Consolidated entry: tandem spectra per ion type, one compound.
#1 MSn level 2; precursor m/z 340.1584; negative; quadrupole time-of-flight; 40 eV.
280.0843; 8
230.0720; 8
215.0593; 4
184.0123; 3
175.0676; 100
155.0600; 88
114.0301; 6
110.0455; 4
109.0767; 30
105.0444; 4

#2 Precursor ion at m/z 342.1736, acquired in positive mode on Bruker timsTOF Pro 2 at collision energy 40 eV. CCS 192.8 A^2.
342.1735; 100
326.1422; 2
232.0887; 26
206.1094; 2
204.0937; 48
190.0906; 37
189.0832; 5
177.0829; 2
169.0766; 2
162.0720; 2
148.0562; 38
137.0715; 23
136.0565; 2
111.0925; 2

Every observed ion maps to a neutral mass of 341.1657 from 340.1584 as [M-H]-, 341.1663 from 342.1736 as [M+H]+.
1. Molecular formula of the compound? C18H20FN5O
2. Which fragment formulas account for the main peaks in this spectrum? from the [M+H]+ precursor, 232.0887 C12H11FN3O+; 204.0937 C11H11FN3+; 190.0906 C11H11FN2+; 189.0832 C11H10FN2+; 137.0715 C7H9N2O+
3. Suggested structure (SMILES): CCc1c(C(=O)NCc2ccc(-n3ccnc3C)c(F)c2)cnn1C
